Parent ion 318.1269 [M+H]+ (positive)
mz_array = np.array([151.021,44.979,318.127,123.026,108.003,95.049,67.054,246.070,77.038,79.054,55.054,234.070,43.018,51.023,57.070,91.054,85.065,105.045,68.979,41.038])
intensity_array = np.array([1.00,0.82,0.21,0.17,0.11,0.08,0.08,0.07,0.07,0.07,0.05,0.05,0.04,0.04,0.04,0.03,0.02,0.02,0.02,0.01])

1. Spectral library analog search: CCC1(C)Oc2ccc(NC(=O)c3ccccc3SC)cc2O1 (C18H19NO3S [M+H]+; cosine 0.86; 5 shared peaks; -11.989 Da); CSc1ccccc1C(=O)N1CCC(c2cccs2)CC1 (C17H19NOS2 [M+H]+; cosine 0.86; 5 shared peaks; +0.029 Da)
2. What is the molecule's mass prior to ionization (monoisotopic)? 317.1198
3. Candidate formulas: C16H19N3O2S (-0.5 ppm), C16H16F5N (-2.1 ppm), C13H20FN3O3S (-4.2 ppm); 25 CHNOPSFCl formulas within 5 ppm
4. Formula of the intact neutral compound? C16H19N3O2S
5. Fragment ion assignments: 246.070 C12H12N3OS+, 151.021 C8H7OS+, 123.026 C7H7S+, 108.003 C6H4S+, 79.054 C6H7+, 77.038 C6H5+, 67.054 C5H7+, 44.979 CHS+
6. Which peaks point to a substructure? 77.038 = phenyl
7. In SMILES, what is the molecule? CSc1ccccc1C(=O)Nc1cnn(C2CCOCC2)c1
8. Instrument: Orbitrap ID-X, MSn scans merged into one pseudo-MS2
9. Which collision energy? NCE 20/30/40/60 merged
